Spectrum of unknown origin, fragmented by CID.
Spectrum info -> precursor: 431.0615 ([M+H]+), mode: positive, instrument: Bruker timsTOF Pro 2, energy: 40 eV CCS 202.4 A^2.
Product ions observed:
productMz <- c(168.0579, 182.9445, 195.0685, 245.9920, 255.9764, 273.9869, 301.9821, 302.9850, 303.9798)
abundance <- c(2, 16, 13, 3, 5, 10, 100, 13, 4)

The [M+H]+ assignment implies a neutral mass of 431.0615 - 1.0073 = 430.0542 Da.
The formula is C20H19BrN2O4 (+3.3 ppm, RDBE 12).
Explained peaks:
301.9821 C14H9BrNO2+, loss of C6H11NO2
273.9869 C13H9BrNO+, loss of C7H11NO3
255.9764 C13H7BrN+, loss of C7H13NO4
195.0685 C13H9NO+, loss of C7H11BrNO3
182.9445 C7H4BrO+, loss of C13H16N2O3
Match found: C20H19BrN2O4 / c1ccc(C(=O)Nc2cccc(C(=O)N3CCC(C(=O)O)CC3)c2)cc1Br
